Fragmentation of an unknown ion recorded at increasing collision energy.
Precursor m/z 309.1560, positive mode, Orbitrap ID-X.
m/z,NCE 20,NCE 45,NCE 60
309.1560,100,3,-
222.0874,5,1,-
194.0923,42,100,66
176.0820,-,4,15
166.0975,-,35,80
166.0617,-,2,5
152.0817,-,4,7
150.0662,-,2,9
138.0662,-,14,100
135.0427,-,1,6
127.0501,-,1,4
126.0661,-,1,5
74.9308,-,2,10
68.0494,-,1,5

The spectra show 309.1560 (C14H21N4O4+) as the strongest signal at low energy, with 138.0662 (C6H8N3O+) taking its place at high energy.
Adduct	[M+H]+
Fragments	194.0923 C9H12N3O2+; 176.0820 C9H10N3O+; 166.0975 C8H12N3O+; 138.0662 C6H8N3O+
Formula	C14H20N4O4
Smiles	COc1cnc(N2CCOC(C(=O)N3CCOCC3)C2)nc1
